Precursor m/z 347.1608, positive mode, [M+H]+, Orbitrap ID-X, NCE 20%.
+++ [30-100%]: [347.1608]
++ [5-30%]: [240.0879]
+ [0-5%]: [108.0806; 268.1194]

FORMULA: C19H18N6O
SMILES: CC1=C(C(=O)Nc2ccccc2C)C(c2cccnc2)n2ncnc2N1
